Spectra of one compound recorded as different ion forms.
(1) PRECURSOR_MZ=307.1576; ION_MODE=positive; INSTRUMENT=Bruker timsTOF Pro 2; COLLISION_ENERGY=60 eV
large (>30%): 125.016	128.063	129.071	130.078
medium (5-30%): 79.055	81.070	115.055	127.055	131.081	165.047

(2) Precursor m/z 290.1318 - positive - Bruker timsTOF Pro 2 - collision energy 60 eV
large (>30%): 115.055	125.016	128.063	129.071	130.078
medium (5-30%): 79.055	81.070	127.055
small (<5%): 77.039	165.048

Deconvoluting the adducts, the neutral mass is 306.1503 from 307.1576 as [M+H]+, 306.1511 from 290.1318 as [M+H-NH3]+.
Formula: C17H23ClN2O
Fragments: from the [M+H-NH3]+ precursor, 130.078 C10H10+; 129.071 C10H9+; 128.063 C10H8+; 125.016 C7H6Cl+; 115.055 C9H7+
Smiles: NC1CCCC(C(=O)N2CCCC2c2ccccc2Cl)C1
